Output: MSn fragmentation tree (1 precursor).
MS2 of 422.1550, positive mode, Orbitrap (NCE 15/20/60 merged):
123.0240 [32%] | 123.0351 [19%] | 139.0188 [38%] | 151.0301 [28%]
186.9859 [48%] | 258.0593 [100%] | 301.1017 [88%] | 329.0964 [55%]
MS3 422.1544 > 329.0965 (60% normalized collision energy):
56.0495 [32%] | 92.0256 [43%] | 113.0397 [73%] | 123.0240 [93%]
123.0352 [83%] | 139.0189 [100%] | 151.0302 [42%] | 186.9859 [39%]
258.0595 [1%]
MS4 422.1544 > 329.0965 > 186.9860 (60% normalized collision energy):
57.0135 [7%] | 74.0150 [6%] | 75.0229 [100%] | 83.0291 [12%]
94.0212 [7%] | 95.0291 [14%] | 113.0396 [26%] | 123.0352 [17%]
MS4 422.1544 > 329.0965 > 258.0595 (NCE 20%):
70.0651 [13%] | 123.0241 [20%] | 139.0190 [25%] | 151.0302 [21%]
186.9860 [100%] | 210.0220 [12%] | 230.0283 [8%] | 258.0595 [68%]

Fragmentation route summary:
C20H25FN3O4S+ -(C6H7N)-> C14H18FN2O4S+ -(C7H14N2O)-> C7H4FO3S+
C20H25FN3O4S+ -(C6H7N)-> C14H18FN2O4S+ -(C3H5NO)-> C11H13FNO3S+
adduct: [M+H]+
formula: C20H24FN3O4S
smiles: CCN(CC)S(=O)(=O)c1cc(C(=O)NC(C)C(=O)Nc2ccccc2)ccc1F
